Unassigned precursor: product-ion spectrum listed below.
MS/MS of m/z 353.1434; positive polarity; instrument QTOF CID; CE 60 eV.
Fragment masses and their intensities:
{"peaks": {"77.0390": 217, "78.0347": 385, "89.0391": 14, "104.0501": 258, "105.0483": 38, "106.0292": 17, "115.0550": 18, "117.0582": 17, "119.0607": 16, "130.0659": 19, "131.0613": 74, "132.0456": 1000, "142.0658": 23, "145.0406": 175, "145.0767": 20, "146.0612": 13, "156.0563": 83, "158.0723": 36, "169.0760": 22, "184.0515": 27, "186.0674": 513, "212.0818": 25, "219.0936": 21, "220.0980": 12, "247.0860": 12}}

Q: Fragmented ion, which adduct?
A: [M+H]+
Q: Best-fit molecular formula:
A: C19H20N4OS
Q: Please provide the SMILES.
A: CCSCc1cccc(NC(=O)c2cnn(-c3ccccn3)c2C)c1
